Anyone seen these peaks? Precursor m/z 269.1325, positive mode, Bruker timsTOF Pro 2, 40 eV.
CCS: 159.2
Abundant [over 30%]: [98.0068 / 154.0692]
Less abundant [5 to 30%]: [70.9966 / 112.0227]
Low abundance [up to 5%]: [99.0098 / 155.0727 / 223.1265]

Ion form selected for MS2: [M+H]+. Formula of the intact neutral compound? C13H20N2O2S. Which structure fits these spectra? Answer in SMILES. C(C)(C)(C)c1nc(CN2CCCC2C(=O)O)cs1.
